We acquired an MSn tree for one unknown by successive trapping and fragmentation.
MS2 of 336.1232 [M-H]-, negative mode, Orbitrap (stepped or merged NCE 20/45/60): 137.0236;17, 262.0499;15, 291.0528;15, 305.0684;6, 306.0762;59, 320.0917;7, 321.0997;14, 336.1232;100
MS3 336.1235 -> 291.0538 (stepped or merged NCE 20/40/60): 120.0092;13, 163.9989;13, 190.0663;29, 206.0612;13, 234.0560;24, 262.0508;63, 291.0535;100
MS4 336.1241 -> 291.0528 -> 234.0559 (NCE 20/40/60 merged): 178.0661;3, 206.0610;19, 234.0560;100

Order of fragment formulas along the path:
C20H18NO4- -(C3H9)-> C17H9NO4-
FORMULA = C20H19NO4
NAME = 3,4,5-trimethoxy-N-(2-naphthyl)benzamide
SMILES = COc1cc(C(=O)Nc2ccc3ccccc3c2)cc(OC)c1OC
